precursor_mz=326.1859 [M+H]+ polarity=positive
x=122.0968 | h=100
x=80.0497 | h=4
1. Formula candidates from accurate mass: C9H21F2N9O2 (0.0 ppm), C19H23N3O2 (-1.2 ppm), C14H23F4N3O (+2.8 ppm); 14 CHNOPSFCl formulas within 5 ppm
2. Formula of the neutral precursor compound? C19H23N3O2
3. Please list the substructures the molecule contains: amide; benzene ring; indole
4. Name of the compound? EiM08-38372
5. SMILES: CC(C)n1cccc1CNC(=O)COc1cccc2c1ccn2C
6. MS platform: Orbitrap ID-X
7. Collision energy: 20% (normalized)
